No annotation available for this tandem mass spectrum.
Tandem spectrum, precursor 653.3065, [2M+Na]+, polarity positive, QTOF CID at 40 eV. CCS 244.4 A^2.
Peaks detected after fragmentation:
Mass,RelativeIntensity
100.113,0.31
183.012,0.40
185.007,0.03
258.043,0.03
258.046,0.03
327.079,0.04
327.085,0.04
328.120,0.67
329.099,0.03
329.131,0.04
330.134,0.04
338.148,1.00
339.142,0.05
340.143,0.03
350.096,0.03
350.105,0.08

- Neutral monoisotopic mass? 315.1583
- What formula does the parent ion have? C34H42N6NaO6+
- What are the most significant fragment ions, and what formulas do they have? 338.148 C17H21N3NaO3+
- Propose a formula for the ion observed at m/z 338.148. C17H21N3NaO3+
- MolecularFormula: C17H21N3O3
- IHD? 9
- Structural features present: urea; benzene ring; pyridine
- Tentative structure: CC(C)Oc1cccc(CNC(=O)Nc2ccc(=O)n(C)c2)c1
- What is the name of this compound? 1-(1-methyl-6-oxo-1,6-dihydropyridin-3-yl)-3-{[3-(propan-2-yloxy)phenyl]methyl}urea
